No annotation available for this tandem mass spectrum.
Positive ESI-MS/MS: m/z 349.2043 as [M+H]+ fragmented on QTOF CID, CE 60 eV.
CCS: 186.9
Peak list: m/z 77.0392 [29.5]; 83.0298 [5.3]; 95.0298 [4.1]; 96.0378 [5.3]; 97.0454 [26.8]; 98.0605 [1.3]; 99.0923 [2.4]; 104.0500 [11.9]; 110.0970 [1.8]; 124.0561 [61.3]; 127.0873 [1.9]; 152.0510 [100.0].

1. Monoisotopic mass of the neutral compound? 348.1962
2. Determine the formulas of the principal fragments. 152.0510 C8H7FNO+, 124.0561 C7H7FN+, 97.0454 C6H6F+
3. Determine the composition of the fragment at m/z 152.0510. C8H7FNO+
4. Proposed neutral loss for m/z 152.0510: C10H19N3O
5. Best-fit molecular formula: C18H25FN4O2
6. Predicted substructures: amide, lactam, tertiary amine, aniline nitrogen, benzene ring, piperidine, aryl fluoride
7. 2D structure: C1CC(NC(=O)c2ccc(NC)c(F)c2)CCN1C1CCN(C)C1=O
